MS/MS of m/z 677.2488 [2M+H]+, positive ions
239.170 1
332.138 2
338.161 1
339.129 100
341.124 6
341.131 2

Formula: C15H19FN4O2S
Instrument: Bruker timsTOF Pro 2
Collision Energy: 20 eV
Ccs: 249.6
